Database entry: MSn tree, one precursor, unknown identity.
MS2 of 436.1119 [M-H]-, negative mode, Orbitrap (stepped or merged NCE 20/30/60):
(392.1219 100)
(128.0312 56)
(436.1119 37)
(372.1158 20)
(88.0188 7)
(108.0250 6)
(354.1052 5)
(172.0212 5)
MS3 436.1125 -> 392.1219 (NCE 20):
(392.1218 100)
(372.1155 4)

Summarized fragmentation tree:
C22H21ClF2NO4- -(CO2)-> C21H21ClF2NO2-
What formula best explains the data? C22H22ClF2NO4
Connectivity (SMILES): CC1(C)CCC(C)(C)c2c1cc(C(=O)Nc1cc(F)c(C(=O)O)c(F)c1)c(O)c2Cl
